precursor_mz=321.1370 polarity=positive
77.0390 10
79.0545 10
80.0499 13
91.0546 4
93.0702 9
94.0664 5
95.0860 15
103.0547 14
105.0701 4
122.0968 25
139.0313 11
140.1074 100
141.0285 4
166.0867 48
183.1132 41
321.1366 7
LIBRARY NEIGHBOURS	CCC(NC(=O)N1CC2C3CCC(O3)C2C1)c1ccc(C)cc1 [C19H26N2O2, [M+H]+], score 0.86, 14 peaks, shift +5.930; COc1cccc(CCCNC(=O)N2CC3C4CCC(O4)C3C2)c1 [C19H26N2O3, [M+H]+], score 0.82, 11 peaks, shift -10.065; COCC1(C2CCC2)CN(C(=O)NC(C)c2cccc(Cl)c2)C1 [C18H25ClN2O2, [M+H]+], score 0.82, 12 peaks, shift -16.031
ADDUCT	[M+H]+
FORMULA	C17H21ClN2O2
FRAGMENTS	183.1132 C9H15N2O2+, 166.0867 C9H12NO2+, 140.1074 C8H14NO+
DIAGNOSTIC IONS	77.0390 = phenyl
SMILES	CC(NC(=O)N1CC2C3CCC(O3)C2C1)c1cccc(Cl)c1
INSTRUMENT	Bruker timsTOF Pro 2
COLLISION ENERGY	20/40/60 eV combined
CCS	176.6
